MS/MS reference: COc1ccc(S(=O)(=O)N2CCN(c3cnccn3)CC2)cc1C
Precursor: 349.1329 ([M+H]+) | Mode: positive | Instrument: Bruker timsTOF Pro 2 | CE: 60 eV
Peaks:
peak_list:
  68.049: 0.19  # C4H6N+
  77.039: 0.31  # C6H5+
  80.037: 0.29  # C4H4N2+
  81.045: 0.38  # C4H5N2+
  91.055: 1.00  # C7H7+
  95.048: 0.29
  95.061: 0.25
  96.056: 0.58  # C4H6N3+
  106.042: 0.17
  107.061: 0.15  # C6H7N2+
  108.056: 0.42  # C5H6N3+
  109.064: 0.47  # C7H9O+
  109.077: 0.14
  120.056: 0.38  # C6H6N3+
  121.066: 0.20  # C8H9O+
  122.072: 0.89  # C6H8N3+
  123.080: 0.72  # C8H11O+
  134.072: 0.14  # C7H8N3+
  136.088: 0.39  # C7H10N3+
  137.061: 0.19
Ion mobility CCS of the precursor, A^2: 183.6
